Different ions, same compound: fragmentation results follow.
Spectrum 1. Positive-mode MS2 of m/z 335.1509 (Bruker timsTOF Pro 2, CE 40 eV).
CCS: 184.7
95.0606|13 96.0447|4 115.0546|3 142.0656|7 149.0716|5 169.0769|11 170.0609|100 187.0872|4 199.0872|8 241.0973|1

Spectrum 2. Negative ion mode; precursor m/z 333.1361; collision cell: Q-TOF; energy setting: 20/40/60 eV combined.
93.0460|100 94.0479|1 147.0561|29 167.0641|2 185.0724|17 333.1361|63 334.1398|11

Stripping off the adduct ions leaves 334.1436 from 335.1509 as [M+H]+; 334.1434 from 333.1361 as [M-H]-.
- Composition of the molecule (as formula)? C19H18N4O2
- Which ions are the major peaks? from the [M+H]+ precursor, 199.0872 C12H11N2O+, 170.0609 C11H8NO+, 169.0769 C11H9N2+, 142.0656 C10H8N+, 95.0606 C5H7N2+
- What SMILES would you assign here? Cc1ccc2cccc(C(=O)NCCC(=O)Nc3ccncc3)c2n1
